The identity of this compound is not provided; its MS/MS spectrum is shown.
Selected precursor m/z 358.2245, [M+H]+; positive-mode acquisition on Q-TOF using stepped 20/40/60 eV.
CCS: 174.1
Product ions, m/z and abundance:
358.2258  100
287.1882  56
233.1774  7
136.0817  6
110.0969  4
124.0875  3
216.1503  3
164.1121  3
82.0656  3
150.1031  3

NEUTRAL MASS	357.2165
PRECURSOR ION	C19H28N5O2+
FRAGMENTS	287.1882 C16H23N4O+; 233.1774 C13H21N4+; 216.1503 C13H18N3+; 124.0875 C6H10N3+; 110.0969 C7H12N+
FORMULA	C19H27N5O2
RDBE	9
GROUPS	amide, aniline nitrogen, pyrrolidine, pyrimidine
SMILES	Cc1nc(C)cc(N2CCC3CCC(C2)N3C(=O)C2CN(C(C)=O)C2)n1
